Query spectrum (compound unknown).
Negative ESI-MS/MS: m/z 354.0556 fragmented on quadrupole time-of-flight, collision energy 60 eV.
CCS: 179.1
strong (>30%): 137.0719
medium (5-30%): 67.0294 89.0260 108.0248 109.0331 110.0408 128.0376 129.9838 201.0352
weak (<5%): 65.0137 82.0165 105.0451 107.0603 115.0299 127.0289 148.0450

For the [M-H]- case the neutral comes to 354.0556 + 1.0073 = 355.0629 Da.
119 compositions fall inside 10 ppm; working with C14H14FN3O5S (-2.7 ppm; RDBE 9).
So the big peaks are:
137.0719 C7H9N2O-, loss of C7H4FNO4S
129.9838 C3H2N2O2S-, loss of C11H11FNO3
110.0408 C6H5FN-, loss of C8H8N2O5S
108.0248 C6H3FN-, loss of C8H10N2O5S
107.0603 C6H7N2-, loss of C8H6FNO5S
105.0451 C6H5N2-, loss of C8H8FNO5S
67.0294 C3H3N2-, loss of C11H10FNO5S
65.0137 C3HN2-, loss of C11H12FNO5S
Top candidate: 2-fluoro-5-[1-(oxolan-3-yl)-1H-pyrazole-4-sulfonamido]benzoic acid, C14H14FN3O5S, SMILES O=C(O)c1cc(NS(=O)(=O)c2cnn(C3CCOC3)c2)ccc1F
